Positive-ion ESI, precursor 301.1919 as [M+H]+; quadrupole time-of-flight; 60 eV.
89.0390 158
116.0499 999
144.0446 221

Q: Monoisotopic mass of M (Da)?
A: 300.1838
Q: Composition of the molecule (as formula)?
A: C18H24N2O2
Q: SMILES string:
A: C1CCCC(CCO)(CNC(=O)c2ccc3cc[nH]c3c2)C1
